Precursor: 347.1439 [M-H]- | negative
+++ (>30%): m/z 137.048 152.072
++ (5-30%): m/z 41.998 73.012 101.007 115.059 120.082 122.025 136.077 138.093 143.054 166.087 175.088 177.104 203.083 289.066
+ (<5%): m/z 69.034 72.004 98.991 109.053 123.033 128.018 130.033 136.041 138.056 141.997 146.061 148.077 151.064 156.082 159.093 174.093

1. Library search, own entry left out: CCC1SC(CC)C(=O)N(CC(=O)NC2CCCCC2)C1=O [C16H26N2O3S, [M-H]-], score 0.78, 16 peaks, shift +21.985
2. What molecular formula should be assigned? C18H24N2O3S
3. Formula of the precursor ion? C18H23N2O3S-
4. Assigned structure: CCC1SC(CC)C(=O)N(CC(=O)Nc2cccc(C)c2C)C1=O
5. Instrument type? Orbitrap ID-X
6. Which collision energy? NCE 60%
